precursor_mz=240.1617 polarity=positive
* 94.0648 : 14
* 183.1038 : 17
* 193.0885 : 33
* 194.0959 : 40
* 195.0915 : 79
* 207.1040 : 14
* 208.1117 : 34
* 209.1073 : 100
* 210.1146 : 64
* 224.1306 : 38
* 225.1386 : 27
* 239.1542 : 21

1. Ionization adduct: [M]+
2. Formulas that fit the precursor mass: C6H18F2N8 (0.0 ppm), C16H20N2 (-1.7 ppm)
3. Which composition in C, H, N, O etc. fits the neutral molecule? C16H20N2
4. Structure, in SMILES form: Cc1cc(-c2cc(C)c(N)c(C)c2)cc(C)c1N
5. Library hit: 3,3',5,5'-Tetramethylbenzidine
6. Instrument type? Orbitrap ID-X
7. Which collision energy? NCE 75
